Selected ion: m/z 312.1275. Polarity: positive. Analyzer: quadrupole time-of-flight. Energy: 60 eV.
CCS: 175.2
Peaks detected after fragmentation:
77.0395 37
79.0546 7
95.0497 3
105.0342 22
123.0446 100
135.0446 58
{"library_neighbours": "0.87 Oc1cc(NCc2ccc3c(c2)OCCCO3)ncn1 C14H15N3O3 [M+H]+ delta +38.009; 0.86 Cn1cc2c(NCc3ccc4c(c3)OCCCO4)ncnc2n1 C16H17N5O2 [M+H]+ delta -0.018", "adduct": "[M+H]+", "neutral_mass": "311.1191", "formula": "C15H21NO4S", "precursor_ion": "C15H22NO4S+", "groups": "sulfone, tertiary amine, benzene ring", "name": "3-methanesulfonyl-1-[(2,3,4,5-tetrahydro-1,6-benzodioxocin-8-yl)methyl]azetidine", "smiles": "CS(=O)(=O)C1CN(Cc2ccc3c(c2)OCCCCO3)C1"}
